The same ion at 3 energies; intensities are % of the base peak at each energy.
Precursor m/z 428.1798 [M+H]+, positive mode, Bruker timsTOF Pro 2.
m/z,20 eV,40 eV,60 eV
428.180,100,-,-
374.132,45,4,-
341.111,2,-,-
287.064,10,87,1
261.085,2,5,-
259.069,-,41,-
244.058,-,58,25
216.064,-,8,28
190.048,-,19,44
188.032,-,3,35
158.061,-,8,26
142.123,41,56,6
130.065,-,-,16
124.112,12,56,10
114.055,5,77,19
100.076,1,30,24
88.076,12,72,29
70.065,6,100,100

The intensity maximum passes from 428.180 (C20H25F3N3O4+) at low energy to 70.065 (C4H8N+) at high energy.
FORMULA	C20H24F3N3O4
SMILES	O=C(NC1CCN(c2cccc(OC(F)(F)F)c2)C1=O)N1CCC(OCC2CC2)C1
